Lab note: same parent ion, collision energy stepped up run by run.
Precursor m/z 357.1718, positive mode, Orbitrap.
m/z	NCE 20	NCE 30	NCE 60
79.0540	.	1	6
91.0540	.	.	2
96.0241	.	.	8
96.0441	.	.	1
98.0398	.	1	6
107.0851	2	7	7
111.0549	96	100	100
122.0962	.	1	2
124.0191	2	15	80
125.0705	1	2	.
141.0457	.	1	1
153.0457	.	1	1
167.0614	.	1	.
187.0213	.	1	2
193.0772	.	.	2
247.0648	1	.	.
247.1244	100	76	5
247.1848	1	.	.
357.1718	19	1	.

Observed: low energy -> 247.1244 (C14H16FN2O+) base peak; high energy -> 111.0549 (C5H7N2O+) base peak.
- State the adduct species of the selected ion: [M+H]+
- List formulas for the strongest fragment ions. 247.1244 C14H16FN2O+; 124.0191 C6H3FNO+; 111.0549 C5H7N2O+
- Give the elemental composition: C19H21FN4O2
- Tentative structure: Cc1cnc(OCC23CCCC2CN(C(=O)c2ccncc2F)C3)nc1
